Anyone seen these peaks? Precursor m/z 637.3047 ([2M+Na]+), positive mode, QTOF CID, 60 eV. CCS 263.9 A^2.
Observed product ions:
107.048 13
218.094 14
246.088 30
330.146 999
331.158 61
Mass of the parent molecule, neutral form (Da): 307.1572
What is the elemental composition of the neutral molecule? C20H21NO2
Identify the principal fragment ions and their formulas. 330.146 C20H21NNaO2+; 246.088 C15H13NNaO+
Candidate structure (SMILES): O=C(N1Cc2ccccc2-c2ccccc2C1)C1(O)CCCC1
